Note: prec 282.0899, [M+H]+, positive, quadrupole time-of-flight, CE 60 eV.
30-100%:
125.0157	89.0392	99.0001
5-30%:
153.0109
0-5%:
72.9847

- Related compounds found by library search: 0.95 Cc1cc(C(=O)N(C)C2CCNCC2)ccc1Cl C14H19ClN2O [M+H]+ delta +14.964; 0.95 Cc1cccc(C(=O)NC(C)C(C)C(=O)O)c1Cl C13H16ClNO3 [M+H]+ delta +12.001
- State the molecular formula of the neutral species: C14H16ClNO3
- Which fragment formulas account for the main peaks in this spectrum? 153.0109 C8H6ClO+; 125.0157 C7H6Cl+; 89.0392 C7H5+
- Are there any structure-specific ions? 125.0157 = chlorobenzyl
- SMILES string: O=C(O)CN(CC1CC1)C(=O)c1cccc(C)c1Cl
